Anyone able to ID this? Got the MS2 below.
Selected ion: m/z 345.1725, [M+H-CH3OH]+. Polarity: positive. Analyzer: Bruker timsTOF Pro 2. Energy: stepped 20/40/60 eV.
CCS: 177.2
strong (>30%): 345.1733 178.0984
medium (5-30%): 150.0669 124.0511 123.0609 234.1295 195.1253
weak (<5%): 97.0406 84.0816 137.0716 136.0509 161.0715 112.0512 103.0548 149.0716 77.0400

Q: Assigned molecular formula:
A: C22H24N4O2
Q: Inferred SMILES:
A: COc1cc(-c2ccccc2)ccc1CNC1CCN(c2cnn(C)c2)C1=O
Q: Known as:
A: 3-[({3-methoxy-[1,1'-biphenyl]-4-yl}methyl)amino]-1-(1-methyl-1H-pyrazol-4-yl)pyrrolidin-2-one
